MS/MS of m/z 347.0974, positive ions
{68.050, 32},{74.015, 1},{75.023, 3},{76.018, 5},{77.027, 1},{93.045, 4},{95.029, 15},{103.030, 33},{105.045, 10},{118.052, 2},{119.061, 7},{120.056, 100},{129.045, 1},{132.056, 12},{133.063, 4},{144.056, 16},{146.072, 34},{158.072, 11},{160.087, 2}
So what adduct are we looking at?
[M+H]+
Neutral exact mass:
346.0900
Molecular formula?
C16H15FN4O2S
Which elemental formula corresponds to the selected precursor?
C16H16FN4O2S+
Connectivity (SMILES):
N#Cc1ccnc(N2CCN(S(=O)(=O)c3ccc(F)cc3)CC2)c1
Instrument:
Bruker timsTOF Pro 2
Collision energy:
60 eV
Collision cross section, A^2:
177.7
